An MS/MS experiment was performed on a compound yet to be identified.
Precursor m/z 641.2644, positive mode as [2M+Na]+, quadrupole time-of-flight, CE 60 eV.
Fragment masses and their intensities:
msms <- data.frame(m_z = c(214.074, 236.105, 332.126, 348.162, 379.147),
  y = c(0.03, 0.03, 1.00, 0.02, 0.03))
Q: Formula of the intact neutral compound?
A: C19H19NO3
Q: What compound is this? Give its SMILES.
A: CCOC(=O)C1(NC(=O)c2ccccc2)Cc2ccccc2C1
